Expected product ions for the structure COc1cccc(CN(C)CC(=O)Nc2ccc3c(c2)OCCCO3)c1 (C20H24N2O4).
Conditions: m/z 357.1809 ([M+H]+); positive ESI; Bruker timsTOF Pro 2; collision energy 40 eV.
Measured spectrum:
(121.065,1.000)
(91.055,0.090)
(178.087,0.071)
(164.108,0.061)
(165.079,0.032)
(77.039,0.030)
Ion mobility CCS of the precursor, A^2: 189.7
